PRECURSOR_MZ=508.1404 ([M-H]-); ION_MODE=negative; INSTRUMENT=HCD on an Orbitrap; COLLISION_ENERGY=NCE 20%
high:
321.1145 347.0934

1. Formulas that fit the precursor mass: C26H19F4N5O2 (+0.4 ppm), C23H29ClFN5OS2 (-1.8 ppm), C15H27F3N5O9P (-4.3 ppm); 199 CHNOPSFCl formulas within 5 ppm
2. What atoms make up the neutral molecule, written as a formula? C26H19F4N5O2
3. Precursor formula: C26H18F4N5O2-
4. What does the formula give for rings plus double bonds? 18
5. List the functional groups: lactam; urea; benzene ring; imidazole; trifluoromethyl; aryl fluoride
6. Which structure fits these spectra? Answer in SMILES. Cc1cnc(-c2ccc(-c3ccc(NC(=O)Nc4cccc(C(F)(F)F)c4)cc3F)c3c2C(=O)NC3)[nH]1
